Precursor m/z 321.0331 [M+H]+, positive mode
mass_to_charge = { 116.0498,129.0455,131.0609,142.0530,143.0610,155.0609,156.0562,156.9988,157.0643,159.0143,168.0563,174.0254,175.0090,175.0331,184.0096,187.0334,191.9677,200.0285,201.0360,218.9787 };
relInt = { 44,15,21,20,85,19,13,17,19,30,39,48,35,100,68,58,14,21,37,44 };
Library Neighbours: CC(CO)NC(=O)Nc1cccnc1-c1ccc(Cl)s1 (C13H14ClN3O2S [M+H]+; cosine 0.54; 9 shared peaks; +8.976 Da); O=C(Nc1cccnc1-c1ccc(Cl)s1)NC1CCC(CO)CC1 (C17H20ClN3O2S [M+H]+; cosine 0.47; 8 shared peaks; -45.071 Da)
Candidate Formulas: C17H6ClFN4 (-2.1 ppm), C12H9ClN6OS (+3.5 ppm), C10H5FN8O2S (+5.6 ppm), C9H7ClF2N6O3 (+6.9 ppm); 98 CHNOPSFCl formulas within 10 ppm
Formula: C12H9ClN6OS
Fragments: 218.9787 C10H4ClN2S+, 187.0334 C10H7N2S+, 184.0096 C10H4N2S+, 175.0331 C9H7N2S+, 174.0254 C9H6N2S+
Name: N-[2-(5-chlorothiophen-2-yl)pyridin-3-yl]-2-(1H-1,2,3,4-tetrazol-1-yl)acetamide
Smiles: O=C(Cn1cnnn1)Nc1cccnc1-c1ccc(Cl)s1
Instrument: Bruker timsTOF Pro 2
Collision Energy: 60 eV
Ccs: 167.7
